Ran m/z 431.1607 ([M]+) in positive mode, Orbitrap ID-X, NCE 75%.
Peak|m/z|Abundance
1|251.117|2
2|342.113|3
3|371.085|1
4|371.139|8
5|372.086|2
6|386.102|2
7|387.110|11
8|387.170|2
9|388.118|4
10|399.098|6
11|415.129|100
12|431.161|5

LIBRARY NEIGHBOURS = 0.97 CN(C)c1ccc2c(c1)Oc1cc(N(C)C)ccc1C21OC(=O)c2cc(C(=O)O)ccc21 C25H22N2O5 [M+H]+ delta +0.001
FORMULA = C25H23N2O5+
CLASS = Organoheterocyclic compounds > Benzopyrans > 1-benzopyrans
NAME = 5-carboxy methylrhodamine
SMILES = C(=O)(O)c1ccc(-c2c3ccc(=[N+](C)C)cc-3oc3cc(N(C)C)ccc23)c(C(=O)O)c1
